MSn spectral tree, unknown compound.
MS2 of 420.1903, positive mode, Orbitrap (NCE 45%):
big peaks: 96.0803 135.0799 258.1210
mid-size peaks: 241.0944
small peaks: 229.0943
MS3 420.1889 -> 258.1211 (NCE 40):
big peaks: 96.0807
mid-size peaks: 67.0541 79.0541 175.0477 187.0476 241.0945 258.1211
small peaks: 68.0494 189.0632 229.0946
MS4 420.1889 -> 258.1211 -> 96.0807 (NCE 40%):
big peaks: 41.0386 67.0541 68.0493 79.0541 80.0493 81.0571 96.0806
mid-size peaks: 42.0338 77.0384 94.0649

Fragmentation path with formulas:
C22H25F3N3O2+ -(C10H10O2)-> C12H15F3N3+ -(C6H5F3N2)-> C6H10N+
Q: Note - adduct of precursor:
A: [M+H]+
Q: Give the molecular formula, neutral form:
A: C22H24F3N3O2
Q: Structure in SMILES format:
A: COc1ccc(CC(=O)N2CCC3CN(c4ccc(C(F)(F)F)cn4)CC32)cc1C
